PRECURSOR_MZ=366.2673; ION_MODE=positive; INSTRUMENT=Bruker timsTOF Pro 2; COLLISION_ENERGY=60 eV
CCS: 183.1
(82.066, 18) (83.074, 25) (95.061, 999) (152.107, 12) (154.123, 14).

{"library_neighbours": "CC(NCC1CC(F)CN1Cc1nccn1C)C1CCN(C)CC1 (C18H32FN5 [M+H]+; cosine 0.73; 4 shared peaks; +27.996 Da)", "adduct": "[M+H]+", "neutral_mass": "365.2591", "formula": "C19H32FN5O", "rdbe": "6", "smiles": "c1(CN2CC(F)CC2CNC2CCN(C3CCOC3)CC2)cnn(C)c1"}
